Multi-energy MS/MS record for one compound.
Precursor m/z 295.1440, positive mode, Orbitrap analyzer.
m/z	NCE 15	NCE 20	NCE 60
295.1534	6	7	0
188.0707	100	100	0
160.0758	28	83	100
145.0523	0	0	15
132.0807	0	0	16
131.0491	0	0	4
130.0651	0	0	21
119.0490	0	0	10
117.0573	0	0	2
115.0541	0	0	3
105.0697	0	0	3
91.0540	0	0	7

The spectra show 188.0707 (C11H10NO2+) as the strongest signal at low energy, with 160.0758 (C10H10NO+) taking its place at high energy.
{"adduct": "[M+H]+", "fragments": "188.0707 C11H10NO2+, 160.0758 C10H10NO+, 145.0523 C9H7NO+, 132.0807 C9H10N+, 130.0651 C9H8N+, 119.0490 C8H7O+", "formula": "C18H18N2O2", "smiles": "O=C(CN1CCc2ccccc2C1=O)NCc1ccccc1"}
